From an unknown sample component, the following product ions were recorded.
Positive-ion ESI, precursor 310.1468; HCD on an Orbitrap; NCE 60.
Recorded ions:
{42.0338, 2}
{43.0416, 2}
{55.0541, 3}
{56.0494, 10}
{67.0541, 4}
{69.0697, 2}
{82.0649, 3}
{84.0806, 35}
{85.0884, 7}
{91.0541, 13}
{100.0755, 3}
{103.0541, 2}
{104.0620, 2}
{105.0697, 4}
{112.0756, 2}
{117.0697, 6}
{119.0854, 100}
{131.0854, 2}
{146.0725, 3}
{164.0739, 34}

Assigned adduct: [M+H]+. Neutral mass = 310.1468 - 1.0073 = 309.1395 Da.
Of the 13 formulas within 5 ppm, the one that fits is C16H23NO3S (-1.1 ppm, RDBE 6).
Formulas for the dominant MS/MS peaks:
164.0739 C6H14NO2S+, loss of C10H10O
119.0854 C9H11+, loss of C7H13NO3S
91.0541 C7H7+, loss of C9H17NO3S; benzyl/tropylium
84.0806 C5H10N+, loss of C11H14O3S
56.0494 C3H6N+, loss of C13H18O3S
Fragment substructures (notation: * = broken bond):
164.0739 *N1CCC(CS(C)(=O)=O)C1
119.0854 *Cc1cccc(CC)c1
84.0806 *CC1CCN(*)C1
Pretty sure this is CCc1cccc(CC(=O)N2CCC(CS(C)(=O)=O)C2)c1 - formula checks out as C16H23NO3S.
